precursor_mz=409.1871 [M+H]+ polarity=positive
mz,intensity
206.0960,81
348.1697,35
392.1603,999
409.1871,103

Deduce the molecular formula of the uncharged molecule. C22H24N4O4. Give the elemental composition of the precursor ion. C22H25N4O4+. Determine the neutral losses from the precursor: H3N (ammonia) to 392.1603. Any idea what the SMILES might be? c12ccccc1n(CC(=O)NC(CCCNC(N)=O)C(=O)O)c(-c1ccccc1)c2. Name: EiM08-07336. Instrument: Orbitrap ID-X. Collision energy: NCE 15%.
